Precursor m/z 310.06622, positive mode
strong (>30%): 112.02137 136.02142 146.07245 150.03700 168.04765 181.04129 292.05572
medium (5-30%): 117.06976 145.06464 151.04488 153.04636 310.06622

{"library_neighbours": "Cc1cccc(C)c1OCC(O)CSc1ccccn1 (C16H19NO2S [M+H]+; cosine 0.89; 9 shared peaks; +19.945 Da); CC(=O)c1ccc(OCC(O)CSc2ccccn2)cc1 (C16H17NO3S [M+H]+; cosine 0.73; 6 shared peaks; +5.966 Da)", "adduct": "[M+H]+", "formula": "C15H16ClNO2S", "fragments": "292.05572 C15H15ClNOS+, 181.04129 C10H10ClO+, 150.03700 C8H8NS+, 136.02142 C7H6NS+, 112.02137 C5H6NS+", "groups": "alcohol; thioether; benzene ring; pyridine; aryl chloride", "smiles": "Cc1cc(OCC(O)CSc2ccccn2)ccc1Cl", "instrument": "Orbitrap ID-X", "collision_energy": "NCE 30"}
